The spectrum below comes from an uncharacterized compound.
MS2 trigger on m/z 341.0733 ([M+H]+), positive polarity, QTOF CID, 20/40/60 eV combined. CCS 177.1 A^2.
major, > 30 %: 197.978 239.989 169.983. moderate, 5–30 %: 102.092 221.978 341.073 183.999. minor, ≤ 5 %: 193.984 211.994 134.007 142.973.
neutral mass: 340.0648
precursor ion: C15H18ClN2O3S+
fragments: 239.989 C10H7ClNO2S+, 197.978 C8H5ClNOS+, 169.983 C7H5ClNS+
formula: C15H17ClN2O3S
rdbe: 8
groups: amide; lactam; thioether; benzene ring; morpholine; aryl chloride
smiles: CC1COCCN1C(=O)CC1Sc2ccc(Cl)cc2NC1=O
